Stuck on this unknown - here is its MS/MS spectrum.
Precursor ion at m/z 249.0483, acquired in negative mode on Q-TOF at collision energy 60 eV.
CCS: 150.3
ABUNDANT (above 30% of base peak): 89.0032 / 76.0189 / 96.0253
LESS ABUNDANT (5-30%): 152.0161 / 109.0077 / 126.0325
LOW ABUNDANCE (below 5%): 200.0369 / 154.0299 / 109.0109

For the [M-H]- case the neutral comes to 249.0483 + 1.0073 = 250.0556 Da.
Accurate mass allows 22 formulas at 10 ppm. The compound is C12H8F2N2O2 (+0.8 ppm, 9 rings plus double bonds).
Explaining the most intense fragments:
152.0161 C7H3FNO2-, loss of C5H4FN
96.0253 C5H3FN-, loss of C7H4FNO2
89.0032 C6HO-, loss of C6H6F2N2O
76.0189 C5H2N-, loss of C7H5F2NO2
Hence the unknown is O=C(Nc1cc(O)cc(F)c1)c1ccncc1F, corresponding to C12H8F2N2O2.
